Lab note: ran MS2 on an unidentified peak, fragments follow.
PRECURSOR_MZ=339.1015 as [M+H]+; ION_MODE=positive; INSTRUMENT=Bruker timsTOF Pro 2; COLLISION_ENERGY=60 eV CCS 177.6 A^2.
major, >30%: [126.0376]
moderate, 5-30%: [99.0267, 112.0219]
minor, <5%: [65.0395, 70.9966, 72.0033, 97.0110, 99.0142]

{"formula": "C13H20F2N2O2S2", "smiles": "Cc1ncsc1CCS(=O)(=O)N(C)C1CCC(F)(F)CC1"}
